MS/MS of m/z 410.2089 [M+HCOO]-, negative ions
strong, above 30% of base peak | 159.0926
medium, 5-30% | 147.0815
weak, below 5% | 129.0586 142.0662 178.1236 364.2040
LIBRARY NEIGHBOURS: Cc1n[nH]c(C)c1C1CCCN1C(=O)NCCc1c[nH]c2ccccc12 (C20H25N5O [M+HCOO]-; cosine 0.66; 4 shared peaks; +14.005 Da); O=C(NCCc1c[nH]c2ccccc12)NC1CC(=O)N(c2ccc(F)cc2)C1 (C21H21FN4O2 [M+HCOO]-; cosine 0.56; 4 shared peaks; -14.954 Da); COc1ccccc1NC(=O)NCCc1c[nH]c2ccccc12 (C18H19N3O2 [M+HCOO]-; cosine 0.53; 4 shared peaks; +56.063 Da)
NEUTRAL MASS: 365.2103
FORMULA: C22H27N3O2
FRAGMENTS: 364.2040 C22H26N3O2-, 159.0926 C10H11N2-, 147.0815 C10H11O-, 142.0662 C10H8N-
NEUTRAL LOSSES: CH2O2 (formic acid from the adduct) to 364.2040
GROUPS: alcohol, urea, benzene ring, indole
SMILES: c1ccccc1CC(C)(CO)CNC(=O)NCCc1c[nH]c2ccccc12
INSTRUMENT: Bruker timsTOF Pro 2
COLLISION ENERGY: 40 eV
CCS: 201.6
